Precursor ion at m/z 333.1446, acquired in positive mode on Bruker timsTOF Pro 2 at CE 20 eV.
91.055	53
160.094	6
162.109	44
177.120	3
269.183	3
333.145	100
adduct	[M+H]+
candidate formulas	C15H22F2N2O2S (+1.0 ppm), C16H25ClO5 (-5.2 ppm), C19H22FO2P (+9.6 ppm); 62 CHNOPSFCl formulas within 10 ppm
formula	C15H22F2N2O2S
diagnostic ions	91.055 = benzyl/tropylium
smiles	C1CN(CC(F)F)CCC1CNS(=O)(=O)Cc1ccccc1
